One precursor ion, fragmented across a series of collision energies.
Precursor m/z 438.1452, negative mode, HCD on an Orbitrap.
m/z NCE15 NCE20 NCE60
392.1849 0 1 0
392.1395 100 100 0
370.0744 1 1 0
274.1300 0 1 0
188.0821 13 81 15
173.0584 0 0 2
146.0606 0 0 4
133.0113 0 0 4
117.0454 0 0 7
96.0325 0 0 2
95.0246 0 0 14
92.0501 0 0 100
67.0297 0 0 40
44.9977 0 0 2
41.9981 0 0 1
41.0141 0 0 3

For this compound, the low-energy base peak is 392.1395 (C17H22N5O4S-) and the high-energy base peak is 92.0501 (C6H6N-).
Which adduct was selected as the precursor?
[M+HCOO]-
Top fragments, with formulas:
392.1395 C17H22N5O4S-, 95.0246 C4H3N2O-, 92.0501 C6H6N-, 67.0297 C3H3N2-
Based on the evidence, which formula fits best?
C17H23N5O4S
Give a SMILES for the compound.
CC1N=C(C(=O)NCCN2CCS(=O)(=O)CC2)NN(c2ccccc2)C1=O
